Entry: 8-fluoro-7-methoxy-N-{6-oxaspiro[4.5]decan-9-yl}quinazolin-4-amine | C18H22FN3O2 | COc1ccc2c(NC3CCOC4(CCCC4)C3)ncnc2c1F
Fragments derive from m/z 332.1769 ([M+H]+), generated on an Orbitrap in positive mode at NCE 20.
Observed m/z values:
big peaks [above 30% of base peak] | 332.177 [C18H23FN3O2+]
mid-size peaks [5-30%] | 250.098 [C12H13FN3O2+] / 114.091 [C6H12NO+]
small peaks [below 5%] | 220.088 [C11H11FN3O+] / 194.072 [C9H9FN3O+]
